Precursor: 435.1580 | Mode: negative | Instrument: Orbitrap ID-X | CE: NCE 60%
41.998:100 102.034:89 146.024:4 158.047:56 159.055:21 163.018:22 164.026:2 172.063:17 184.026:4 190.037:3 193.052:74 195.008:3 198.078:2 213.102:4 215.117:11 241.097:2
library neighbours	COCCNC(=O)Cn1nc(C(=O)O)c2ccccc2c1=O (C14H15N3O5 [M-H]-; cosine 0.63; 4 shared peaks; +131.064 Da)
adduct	[M-H]-
candidate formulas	C19H33ClF4S2 (+1.0 ppm), C15H32ClF2N4O2PS (+2.9 ppm), C24H25ClN4O2 (-3.0 ppm), C13H29FN4O9S (+3.1 ppm), C12H30FN6O6PS (-3.8 ppm); 102 CHNOPSFCl formulas within 5 ppm
formula	C24H25ClN4O2
fragments	159.055 C9H7N2O-, 158.047 C9H6N2O-, 41.998 CNO-
class	Diazanaphthalenes / Benzodiazines
smiles	CC(C)Cn1nc(CC(=O)NCCc2c[nH]c3ccc(Cl)cc23)c2ccccc2c1=O
